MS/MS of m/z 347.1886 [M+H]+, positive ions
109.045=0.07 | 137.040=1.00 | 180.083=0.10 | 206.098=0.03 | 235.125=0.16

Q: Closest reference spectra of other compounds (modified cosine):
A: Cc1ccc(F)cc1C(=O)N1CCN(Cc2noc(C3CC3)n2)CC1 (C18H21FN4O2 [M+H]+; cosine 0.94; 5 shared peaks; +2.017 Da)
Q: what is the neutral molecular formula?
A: C18H23FN4O2
Q: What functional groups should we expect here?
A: amide, tertiary amine, benzene ring, piperazine, aryl fluoride
Q: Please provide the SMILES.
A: CCCc1noc(CN2CCN(C(=O)c3ccc(C)c(F)c3)CC2)n1
Q: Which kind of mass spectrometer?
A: Bruker timsTOF Pro 2
Q: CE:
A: 40 eV
Q: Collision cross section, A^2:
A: 191.8
